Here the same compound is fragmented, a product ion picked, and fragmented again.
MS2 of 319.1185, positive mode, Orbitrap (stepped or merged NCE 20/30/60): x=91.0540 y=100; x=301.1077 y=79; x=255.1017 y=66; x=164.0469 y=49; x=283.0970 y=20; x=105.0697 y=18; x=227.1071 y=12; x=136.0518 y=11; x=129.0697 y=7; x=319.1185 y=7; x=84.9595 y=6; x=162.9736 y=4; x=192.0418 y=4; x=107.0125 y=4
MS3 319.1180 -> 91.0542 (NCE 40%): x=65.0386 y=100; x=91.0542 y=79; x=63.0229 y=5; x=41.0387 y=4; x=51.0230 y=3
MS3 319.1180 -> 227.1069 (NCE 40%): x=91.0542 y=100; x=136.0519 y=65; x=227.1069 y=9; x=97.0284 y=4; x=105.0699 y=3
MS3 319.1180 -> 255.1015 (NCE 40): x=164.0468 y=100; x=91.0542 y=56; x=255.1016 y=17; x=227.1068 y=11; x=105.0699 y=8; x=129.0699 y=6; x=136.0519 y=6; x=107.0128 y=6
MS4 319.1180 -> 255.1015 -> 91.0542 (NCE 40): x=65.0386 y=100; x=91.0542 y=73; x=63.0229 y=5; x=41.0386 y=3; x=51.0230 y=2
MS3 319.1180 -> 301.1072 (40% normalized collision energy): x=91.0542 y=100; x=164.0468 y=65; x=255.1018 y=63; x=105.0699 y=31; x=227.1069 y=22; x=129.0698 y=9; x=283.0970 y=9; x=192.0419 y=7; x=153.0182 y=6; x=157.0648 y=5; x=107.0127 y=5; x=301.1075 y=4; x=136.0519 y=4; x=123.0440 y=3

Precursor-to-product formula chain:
C17H19O6+ -(C10H12O6)-> C7H7+
C17H19O6+ -(C2H4O4)-> C15H15O2+
C17H19O6+ -(CH4O3)-> C16H15O3+ -(C9H8O3)-> C7H7+
C17H19O6+ -(H2O)-> C17H17O5+
Ionization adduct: [M+H]+
Molecular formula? C17H18O6
Inferred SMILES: c12c(oc(CCc3ccccc3)cc1=O)C(O)C(O)C(O)C2O
What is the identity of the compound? Agarotetrol
